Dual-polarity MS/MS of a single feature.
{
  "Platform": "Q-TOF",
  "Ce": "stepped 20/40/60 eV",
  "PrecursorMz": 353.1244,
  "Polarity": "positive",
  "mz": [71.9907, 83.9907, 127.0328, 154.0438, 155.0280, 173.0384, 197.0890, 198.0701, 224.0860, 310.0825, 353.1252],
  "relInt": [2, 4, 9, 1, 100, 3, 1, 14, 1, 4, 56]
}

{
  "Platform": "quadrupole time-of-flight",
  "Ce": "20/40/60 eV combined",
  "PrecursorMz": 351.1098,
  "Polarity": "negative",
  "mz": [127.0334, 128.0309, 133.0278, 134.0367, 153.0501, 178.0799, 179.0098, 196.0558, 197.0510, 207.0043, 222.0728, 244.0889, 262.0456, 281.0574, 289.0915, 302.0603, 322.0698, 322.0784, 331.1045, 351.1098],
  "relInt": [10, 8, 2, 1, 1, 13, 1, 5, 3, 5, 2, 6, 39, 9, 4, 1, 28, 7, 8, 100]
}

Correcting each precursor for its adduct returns 352.1171 from 353.1244 as [M+H]+; 352.1171 from 351.1098 as [M-H]-.
FORMULA	C16H18F2N4OS
FRAGMENTS	from the [M+H]+ precursor, 310.0825 C14H14F2N3OS+; 198.0701 C8H12N3OS+; 155.0280 C6H7N2OS+; 127.0328 C5H7N2S+; 83.9907 C3H2NS+
SMILES	CCNc1nc(C(=O)N2CCN(c3cc(F)ccc3F)CC2)cs1
